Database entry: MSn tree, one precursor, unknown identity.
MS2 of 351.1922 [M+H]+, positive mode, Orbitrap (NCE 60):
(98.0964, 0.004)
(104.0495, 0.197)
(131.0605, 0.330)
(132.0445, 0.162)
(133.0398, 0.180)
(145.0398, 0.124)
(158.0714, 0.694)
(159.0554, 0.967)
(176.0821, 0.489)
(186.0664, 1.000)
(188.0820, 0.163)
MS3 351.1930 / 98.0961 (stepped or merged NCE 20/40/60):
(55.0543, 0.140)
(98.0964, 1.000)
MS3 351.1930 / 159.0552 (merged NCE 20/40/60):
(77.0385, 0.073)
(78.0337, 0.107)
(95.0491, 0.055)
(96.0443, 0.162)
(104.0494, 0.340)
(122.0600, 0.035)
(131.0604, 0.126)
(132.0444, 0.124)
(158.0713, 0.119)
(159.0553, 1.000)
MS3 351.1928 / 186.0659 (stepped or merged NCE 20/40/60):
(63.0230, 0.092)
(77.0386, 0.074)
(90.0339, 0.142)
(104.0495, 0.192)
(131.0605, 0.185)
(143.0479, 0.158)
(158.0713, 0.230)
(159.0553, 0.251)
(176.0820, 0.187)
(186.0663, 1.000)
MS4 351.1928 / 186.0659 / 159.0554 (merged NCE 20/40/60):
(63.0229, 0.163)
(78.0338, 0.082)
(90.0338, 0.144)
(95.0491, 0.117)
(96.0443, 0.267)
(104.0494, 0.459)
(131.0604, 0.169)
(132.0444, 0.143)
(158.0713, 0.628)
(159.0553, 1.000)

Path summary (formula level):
C19H23N6O+, minus C10H16N4 gives C9H7N2O+
C19H23N6O+, minus C9H15N3 gives C10H8N3O+, minus CHN gives C9H7N2O+
{"formula": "C19H22N6O", "smiles": "Cn1cc(-c2ncccc2C(=O)N2CCC(c3ccnn3C)CC2)cn1", "name": "2-(1-methyl-1H-pyrazol-4-yl)-3-[4-(1-methyl-1H-pyrazol-5-yl)piperidine-1-carbonyl]pyridine"}
